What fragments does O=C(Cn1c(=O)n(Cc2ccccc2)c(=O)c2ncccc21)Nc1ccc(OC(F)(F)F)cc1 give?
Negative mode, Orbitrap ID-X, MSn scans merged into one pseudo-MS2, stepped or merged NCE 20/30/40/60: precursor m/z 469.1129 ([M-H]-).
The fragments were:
mz,intensity,formula
201.0178,100,C9H4F3O2-
252.0779,78,C14H10N3O2-
119.0251,56,
41.9984,48,CNO-
84.9907,33,CF3O-
157.0281,29,C8H3N3O-
266.0935,19,C15H12N3O2-
292.0729,18,C16H10N3O3-
91.0302,12,
133.0408,10,
78.0349,9,C5H4N-
176.0328,8,C7H5F3NO-
